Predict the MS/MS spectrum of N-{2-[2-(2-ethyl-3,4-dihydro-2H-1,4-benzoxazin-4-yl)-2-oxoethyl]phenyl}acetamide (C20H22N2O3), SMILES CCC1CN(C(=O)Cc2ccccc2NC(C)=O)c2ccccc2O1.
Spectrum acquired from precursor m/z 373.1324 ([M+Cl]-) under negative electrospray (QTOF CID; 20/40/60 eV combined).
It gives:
mz:107.038 int:6
mz:132.045 int:100
mz:174.056 int:63
CCS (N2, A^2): 188.1
